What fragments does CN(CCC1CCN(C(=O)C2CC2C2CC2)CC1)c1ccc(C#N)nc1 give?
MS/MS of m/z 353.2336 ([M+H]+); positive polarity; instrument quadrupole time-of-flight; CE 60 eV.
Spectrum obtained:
high, > 30 % at m/z 112.113 [C7H14N+] 79.055 [C6H7+] 81.070 [C6H9+] 146.072 [C8H8N3+].
mid, 5–30 % at m/z 77.039 [C6H5+] 119.061 [C7H7N2+] 84.081 [C5H10N+] 134.072 [C7H8N3+].
low, ≤ 5 % at m/z 82.065 [C5H8N+] 119.048 [C8H7O+] 65.039 [C5H5+] 67.055 [C5H7+].
CCS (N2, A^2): 183.4
